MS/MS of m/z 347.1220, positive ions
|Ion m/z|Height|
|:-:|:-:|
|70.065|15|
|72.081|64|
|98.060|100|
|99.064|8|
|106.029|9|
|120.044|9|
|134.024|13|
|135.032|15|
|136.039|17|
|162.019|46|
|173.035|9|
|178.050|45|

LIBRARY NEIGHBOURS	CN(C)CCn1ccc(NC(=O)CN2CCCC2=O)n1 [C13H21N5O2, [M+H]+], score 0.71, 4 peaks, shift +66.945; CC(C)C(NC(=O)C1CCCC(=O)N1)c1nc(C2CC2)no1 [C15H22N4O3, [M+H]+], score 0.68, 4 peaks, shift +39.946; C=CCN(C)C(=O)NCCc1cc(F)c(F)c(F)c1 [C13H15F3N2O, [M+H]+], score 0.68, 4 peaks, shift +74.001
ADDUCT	[M+H]+
CANDIDATE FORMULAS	C15H17F3N2O4 (+2.0 ppm), C20H20ClFO2 (+3.3 ppm), C9H18F3N6O3P (+5.0 ppm), C11H19F4N4O2P (-10.0 ppm); 90 CHNOPSFCl formulas within 10 ppm
FORMULA	C15H17F3N2O4
FRAGMENTS	162.019 C8H4NO3+; 98.060 C5H8NO+; 72.081 C4H10N+
DIAGNOSTIC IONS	70.065 = pyrrolinium (proline/pyrrolidine immonium)
RDBE	7
SMILES	COC(=O)c1ccc(NC(=O)N2CCCC2)c(OCC(F)(F)F)c1
INSTRUMENT	Bruker timsTOF Pro 2
COLLISION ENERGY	60 eV
CCS	175.8
